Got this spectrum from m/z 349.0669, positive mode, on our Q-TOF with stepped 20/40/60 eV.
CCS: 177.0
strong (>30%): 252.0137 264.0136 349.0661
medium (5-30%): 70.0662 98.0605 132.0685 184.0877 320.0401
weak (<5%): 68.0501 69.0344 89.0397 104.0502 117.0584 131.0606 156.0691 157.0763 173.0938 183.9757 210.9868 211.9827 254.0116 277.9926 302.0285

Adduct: [M+H]+
Neutral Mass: 348.0586
Formula: C15H17BrN4O
Smiles: Cc1cc(NC(=O)C2CCNC2)n(-c2cccc(Br)c2)n1
